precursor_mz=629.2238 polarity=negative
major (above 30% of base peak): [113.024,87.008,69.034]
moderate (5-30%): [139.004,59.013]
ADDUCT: [M-H]-
CANDIDATE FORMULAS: C32H38O13 (-0.3 ppm), C31H37Cl2F5N4 (-0.7 ppm), C37H40ClFN2S2 (+0.8 ppm), C24H39ClN10O4S2 (+4.0 ppm); 421 CHNOPSFCl formulas within 5 ppm
FORMULA: C32H38O13
PRECURSOR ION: C32H37O13-
DIAGNOSTIC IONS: 113.024 = hexuronic-acid or hexose ring fragment, 59.013 = acetate or sugar cross-ring ion
CLASS: Prenol lipids / Terpene glycosides
GROUPS: ester; phenol; alcohol; glycoside; benzene ring
SMILES: C1(=CC)C(OC2OC(CO)C(O)C(O)C2O)OC=C(C(=O)OCCc2ccc(O)cc2)C1CC(=O)OCCc1ccc(O)cc1
INSTRUMENT: Orbitrap ID-X
COLLISION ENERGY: NCE 60%
